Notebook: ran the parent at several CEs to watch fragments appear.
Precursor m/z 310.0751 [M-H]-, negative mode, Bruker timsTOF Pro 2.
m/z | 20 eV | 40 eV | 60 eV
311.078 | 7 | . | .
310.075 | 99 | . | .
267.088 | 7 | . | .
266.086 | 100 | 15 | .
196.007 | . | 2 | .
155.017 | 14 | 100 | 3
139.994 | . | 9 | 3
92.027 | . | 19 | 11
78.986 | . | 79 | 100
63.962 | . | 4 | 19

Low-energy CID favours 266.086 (C13H16NO3S-), whereas high-energy CID favours 78.986 (CH3O2S-).
What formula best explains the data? C14H17NO5S
Which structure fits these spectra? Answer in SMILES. CS(=O)(=O)c1cccc(C(=O)N2CCCC(C(=O)O)C2)c1
